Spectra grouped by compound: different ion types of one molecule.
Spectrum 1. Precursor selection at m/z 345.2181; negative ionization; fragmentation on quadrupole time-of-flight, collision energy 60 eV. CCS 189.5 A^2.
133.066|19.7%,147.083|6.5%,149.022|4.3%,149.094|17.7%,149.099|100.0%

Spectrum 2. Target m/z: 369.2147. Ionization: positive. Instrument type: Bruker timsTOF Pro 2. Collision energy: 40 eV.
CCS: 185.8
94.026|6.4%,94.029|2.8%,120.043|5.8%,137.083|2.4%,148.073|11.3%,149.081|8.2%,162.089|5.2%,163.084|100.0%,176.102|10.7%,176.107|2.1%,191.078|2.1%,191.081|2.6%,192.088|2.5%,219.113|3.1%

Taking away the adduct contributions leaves 346.2254 from 345.2181 as [M-H]-, 346.2255 from 369.2147 as [M+Na]+.
Formula: C20H30N2O3
Fragments: from the [M+Na]+ precursor, 163.084 C7H12N2NaO+; 149.081 C7H12NNaO+; 148.073 C7H11NNaO+; 120.043 C5H7NNaO+; 94.026 C3H5NNaO+
Smiles: Cc1ccc(C(C)C)c(OC(C)C(=O)N2CCC(C)CC2C(N)=O)c1
